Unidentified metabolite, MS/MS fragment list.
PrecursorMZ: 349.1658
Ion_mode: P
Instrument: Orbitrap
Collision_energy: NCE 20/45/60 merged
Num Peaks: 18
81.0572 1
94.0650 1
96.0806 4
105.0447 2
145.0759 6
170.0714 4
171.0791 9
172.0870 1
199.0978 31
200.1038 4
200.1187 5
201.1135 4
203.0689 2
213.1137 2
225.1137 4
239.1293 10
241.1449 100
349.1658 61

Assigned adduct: [M+H]+. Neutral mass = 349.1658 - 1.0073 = 348.1585 Da.
Mass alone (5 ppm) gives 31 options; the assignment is C20H20N4O2, error -0.3 ppm, RDBE 13.
Identify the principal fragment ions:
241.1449 C14H17N4+, loss of C6H4O2
239.1293 C14H15N4+, loss of C6H6O2
225.1137 C13H13N4+, loss of C7H8O2
201.1135 C11H13N4+, loss of C9H8O2
199.0978 C11H11N4+, loss of C9H10O2
171.0791 C10H9N3+, loss of C10H12NO2
170.0714 C10H8N3+, loss of C10H13NO2
145.0759 C9H9N2+, loss of C11H12N2O2
Fragment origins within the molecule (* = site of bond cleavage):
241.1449 *CC(*)CN(C)c1cc(C)nc(-c2cccnc2)n1
239.1293 *CC(*)CN(C)c1cc(C)nc(-c2cccnc2)n1
225.1137 *C(*)CN(C)c1cc(C)nc(-c2cccnc2)n1
201.1135 *N(C)c1cc(C)nc(-c2cccnc2)n1
Identified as Cc1cc(N(C)CC2COc3ccccc3O2)nc(-c2cccnc2)n1 (molecular formula C20H20N4O2).
